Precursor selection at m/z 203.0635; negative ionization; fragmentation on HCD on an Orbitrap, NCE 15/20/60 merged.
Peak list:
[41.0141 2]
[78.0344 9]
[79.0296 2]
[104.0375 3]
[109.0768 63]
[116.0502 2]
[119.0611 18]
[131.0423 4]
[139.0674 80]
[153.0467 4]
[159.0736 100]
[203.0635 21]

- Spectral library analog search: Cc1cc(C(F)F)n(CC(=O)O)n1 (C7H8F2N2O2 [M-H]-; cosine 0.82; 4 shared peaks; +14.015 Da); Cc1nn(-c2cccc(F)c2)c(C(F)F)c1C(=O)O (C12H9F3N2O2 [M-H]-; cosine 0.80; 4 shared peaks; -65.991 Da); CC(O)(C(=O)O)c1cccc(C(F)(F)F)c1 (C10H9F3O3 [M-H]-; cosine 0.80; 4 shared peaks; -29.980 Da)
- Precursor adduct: [M-H]-
- Neutral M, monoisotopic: 204.0710
- Formulas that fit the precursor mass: C13H13Cl (+1.0 ppm), C8H10F2N2O2 (-1.3 ppm), C11H9FN2O (+4.3 ppm), C10H14ClFO (-4.6 ppm); 5 CHNOPSFCl formulas within 5 ppm
- Which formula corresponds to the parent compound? C8H10F2N2O2
- What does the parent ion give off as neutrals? CO2 (carbon dioxide) to 159.0736
- Any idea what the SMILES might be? Cc1nn(C(F)F)c(C)c1CC(=O)O
- Give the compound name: 2-[1-(difluoromethyl)-3,5-dimethyl-1H-pyrazol-4-yl]acetic acid
